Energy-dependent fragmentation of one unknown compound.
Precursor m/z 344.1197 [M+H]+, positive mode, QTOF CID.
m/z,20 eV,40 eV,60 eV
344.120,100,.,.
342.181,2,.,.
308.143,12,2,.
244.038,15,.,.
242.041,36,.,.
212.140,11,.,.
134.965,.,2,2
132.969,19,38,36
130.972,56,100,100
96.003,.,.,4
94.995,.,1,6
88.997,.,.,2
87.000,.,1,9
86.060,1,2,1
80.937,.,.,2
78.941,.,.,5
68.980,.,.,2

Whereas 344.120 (C15H23ClN3O2S+) is the most intense fragment under gentle conditions, 130.972 (C5H4ClS+) prevails under harsh ones.
1. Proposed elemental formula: C15H22ClN3O2S
2. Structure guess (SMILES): CC(=O)NCCNC(=O)C1CCN(Cc2ccc(Cl)s2)CC1
